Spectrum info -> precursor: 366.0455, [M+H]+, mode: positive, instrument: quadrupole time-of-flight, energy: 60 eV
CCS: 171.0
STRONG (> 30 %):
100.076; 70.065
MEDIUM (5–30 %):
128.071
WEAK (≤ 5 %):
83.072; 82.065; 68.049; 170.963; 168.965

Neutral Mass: 365.0375
Precursor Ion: C15H17BrN3O3+
Fragments: 128.071 C6H10NO2+, 100.076 C5H10NO+, 70.065 C4H8N+
Diagnostic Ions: 70.065 = pyrrolinium (proline/pyrrolidine immonium)
Formula: C15H16BrN3O3
Rdbe: 9
Groups: carboxylic acid; tertiary amine; benzene ring; pyrrolidine; aryl bromide
Smiles: n1oc(CN2CCCC2C(=O)O)nc1Cc1cccc(Br)c1
